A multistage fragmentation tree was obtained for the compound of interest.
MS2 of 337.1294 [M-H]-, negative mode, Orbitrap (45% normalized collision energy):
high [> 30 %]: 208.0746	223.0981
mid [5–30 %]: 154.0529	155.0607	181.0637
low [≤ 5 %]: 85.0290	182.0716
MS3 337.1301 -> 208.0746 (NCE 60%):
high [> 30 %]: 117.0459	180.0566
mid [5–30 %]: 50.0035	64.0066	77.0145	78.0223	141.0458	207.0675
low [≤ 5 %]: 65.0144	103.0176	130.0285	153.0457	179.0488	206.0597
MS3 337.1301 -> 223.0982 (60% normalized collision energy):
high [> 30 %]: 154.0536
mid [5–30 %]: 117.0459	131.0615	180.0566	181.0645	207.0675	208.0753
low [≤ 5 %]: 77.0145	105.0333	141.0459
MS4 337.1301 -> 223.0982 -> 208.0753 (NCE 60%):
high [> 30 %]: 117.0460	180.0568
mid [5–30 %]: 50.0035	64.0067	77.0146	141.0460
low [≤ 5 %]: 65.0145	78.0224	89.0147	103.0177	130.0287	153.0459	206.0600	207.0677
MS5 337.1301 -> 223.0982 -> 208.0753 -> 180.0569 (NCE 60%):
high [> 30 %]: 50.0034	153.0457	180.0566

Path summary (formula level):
C18H17N4O3- -(C6H9O3)-> C12H8N4-
C18H17N4O3- -(C5H6O3)-> C13H11N4- -(CH3)-> C12H8N4- -(CH2N)-> C11H6N3-
Top-ranked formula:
C18H18N4O3
Suggested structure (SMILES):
Cc1nn(-c2ccccc2)c2ncc(NC(=O)C3(O)CCOC3)cc12
